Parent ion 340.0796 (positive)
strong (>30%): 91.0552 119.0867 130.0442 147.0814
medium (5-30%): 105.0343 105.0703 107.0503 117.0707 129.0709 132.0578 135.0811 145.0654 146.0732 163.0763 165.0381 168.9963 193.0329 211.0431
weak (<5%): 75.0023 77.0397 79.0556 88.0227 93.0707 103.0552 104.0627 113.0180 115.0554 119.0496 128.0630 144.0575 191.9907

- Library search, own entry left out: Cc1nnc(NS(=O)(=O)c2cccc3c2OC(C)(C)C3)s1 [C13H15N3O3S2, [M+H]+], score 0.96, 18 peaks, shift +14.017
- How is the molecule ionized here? [M+H]+
- What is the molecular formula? C14H17N3O3S2
- Annotate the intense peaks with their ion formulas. 193.0329 C10H9O2S+, 147.0814 C10H11O+, 130.0442 C4H8N3S+, 119.0867 C9H11+, 91.0552 C7H7+
- Assigned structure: CCc1nnc(NS(=O)(=O)c2cccc3c2OC(C)(C)C3)s1
- Instrument: Bruker timsTOF Pro 2
- Energy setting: 40 eV
- Collision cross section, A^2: 172.8
